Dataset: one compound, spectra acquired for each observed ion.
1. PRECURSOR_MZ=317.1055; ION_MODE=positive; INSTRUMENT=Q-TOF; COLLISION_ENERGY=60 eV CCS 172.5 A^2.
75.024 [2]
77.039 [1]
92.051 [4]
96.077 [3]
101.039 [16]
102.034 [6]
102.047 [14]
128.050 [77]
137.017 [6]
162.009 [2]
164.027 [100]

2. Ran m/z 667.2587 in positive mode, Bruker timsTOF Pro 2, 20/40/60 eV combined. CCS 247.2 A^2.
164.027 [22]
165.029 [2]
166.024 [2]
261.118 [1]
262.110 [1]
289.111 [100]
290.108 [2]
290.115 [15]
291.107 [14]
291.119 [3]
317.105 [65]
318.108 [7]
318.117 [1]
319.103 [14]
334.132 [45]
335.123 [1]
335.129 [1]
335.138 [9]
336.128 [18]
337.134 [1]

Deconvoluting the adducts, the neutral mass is 333.1248 from 317.1055 as [M+H-NH3]+, 333.1257 from 667.2587 as [2M+H]+.
Formula	C17H20ClN3O2
Fragments	from the [2M+H]+ precursor, 334.132 C17H21ClN3O2+; 317.105 C17H18ClN2O2+; 289.111 C16H18ClN2O+; 164.027 C9H7ClN+
Smiles	NC(=O)C1(NC(=O)Cn2ccc3ccc(Cl)cc32)CCCCC1
